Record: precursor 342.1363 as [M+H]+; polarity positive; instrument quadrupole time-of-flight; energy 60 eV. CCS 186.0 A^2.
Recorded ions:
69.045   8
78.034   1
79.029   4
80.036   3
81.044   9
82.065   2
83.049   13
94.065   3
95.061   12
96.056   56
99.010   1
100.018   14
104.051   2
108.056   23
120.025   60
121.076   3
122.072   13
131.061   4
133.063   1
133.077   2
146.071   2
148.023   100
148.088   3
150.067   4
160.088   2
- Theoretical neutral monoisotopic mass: 341.1288
- Which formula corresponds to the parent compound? C17H16FN5O2
- Which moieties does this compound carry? amide, nitrile, benzene ring, pyrimidine, aryl fluoride
- SMILES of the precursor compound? N#Cc1cc(C(=O)NC2CCOCC2Nc2ccncn2)ccc1F
- Compound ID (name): 3-cyano-4-fluoro-N-[(3S,4S)-3-[(pyrimidin-4-yl)amino]oxan-4-yl]benzamide
